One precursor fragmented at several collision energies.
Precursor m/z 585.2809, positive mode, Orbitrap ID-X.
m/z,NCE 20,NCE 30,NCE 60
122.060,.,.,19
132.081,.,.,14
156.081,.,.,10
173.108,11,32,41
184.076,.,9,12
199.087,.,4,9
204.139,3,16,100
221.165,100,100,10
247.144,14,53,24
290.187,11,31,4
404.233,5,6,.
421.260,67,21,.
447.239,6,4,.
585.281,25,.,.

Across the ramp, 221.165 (C13H21N2O+) is the base peak at the low end and 204.139 (C13H18NO+) at the high end.
ADDUCT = [M+H]+
FRAGMENTS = 421.260 C25H33N4O2+; 290.187 C16H24N3O2+; 247.144 C14H19N2O2+; 221.165 C13H21N2O+; 204.139 C13H18NO+; 184.076 C12H10NO+; 173.108 C11H13N2+; 156.081 C11H10N+
FORMULA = C32H36N6O5
SMILES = COc1ccc(C2(CNC(=O)C(C)(Cc3c[nH]c4ccccc34)NC(=O)Nc3ccc([N+](=O)[O-])cc3)CCCCC2)nc1
